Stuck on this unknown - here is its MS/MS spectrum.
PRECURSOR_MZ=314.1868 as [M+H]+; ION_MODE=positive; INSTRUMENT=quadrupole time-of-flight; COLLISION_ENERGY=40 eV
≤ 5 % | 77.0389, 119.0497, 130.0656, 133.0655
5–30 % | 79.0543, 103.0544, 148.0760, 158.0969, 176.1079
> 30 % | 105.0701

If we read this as [M+H]+, the neutral should be 314.1868 - 1.0073 = 313.1795 Da.
26 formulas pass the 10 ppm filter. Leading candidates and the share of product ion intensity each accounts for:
C18H23N3O2 +1.6 ppm, 100%
C15H24FN3O3 -2.1 ppm, 94%
C13H24ClN7 +4.3 ppm, 94%
C11H20FN9O +6.5 ppm, 100%
Equal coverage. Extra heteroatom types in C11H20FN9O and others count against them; C18H23N3O2 stands (+1.6 ppm, RDBE 9).
Formulas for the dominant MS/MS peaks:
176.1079 C11H14NO+, loss of C7H10N2O
158.0969 C11H12N+, loss of C7H12N2O2
148.0760 C9H10NO+, loss of C9H14N2O
105.0701 C8H9+, loss of C10H15N3O2
103.0544 C8H7+, loss of C10H17N3O2
79.0543 C6H7+, loss of C12H17N3O2
77.0389 C6H5+, loss of C12H19N3O2; phenyl
Identification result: 3-(5-cyclopropyl-3-methyl-1,2-oxazol-4-yl)-1-ethyl-1-(2-phenylethyl)urea (C18H23N3O2) with SMILES CCN(CCc1ccccc1)C(=O)Nc1c(C)noc1C1CC1.
